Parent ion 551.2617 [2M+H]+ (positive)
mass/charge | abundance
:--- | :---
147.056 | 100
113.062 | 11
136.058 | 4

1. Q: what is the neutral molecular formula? C14H17N3O3
2. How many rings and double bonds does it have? 8
3. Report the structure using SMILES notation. O=C(NCc1ccc2[nH]c(=O)[nH]c2c1)C1CCCOC1
4. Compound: N-[(2-oxo-2,3-dihydro-1H-1,3-benzodiazol-5-yl)methyl]oxane-3-carboxamide
5. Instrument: Bruker timsTOF Pro 2
6. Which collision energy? 60 eV
7. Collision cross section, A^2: 278.4
